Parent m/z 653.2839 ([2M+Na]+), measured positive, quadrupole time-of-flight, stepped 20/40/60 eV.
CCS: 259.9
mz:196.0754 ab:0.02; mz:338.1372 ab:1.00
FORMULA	C18H21NO4
RDBE	9
SMILES	O=C(O)CC1(NC(=O)C2C3Cc4ccccc4C32)CCOCC1
